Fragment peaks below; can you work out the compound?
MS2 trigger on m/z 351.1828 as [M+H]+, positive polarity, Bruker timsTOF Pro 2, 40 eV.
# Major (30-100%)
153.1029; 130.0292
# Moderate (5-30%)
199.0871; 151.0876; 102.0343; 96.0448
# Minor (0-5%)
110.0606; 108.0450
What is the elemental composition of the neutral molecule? C20H22N4O2. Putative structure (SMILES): CN(C)Cc1cc(OC2CCN(C(=O)c3cccc(C#N)c3)C2)ccn1.
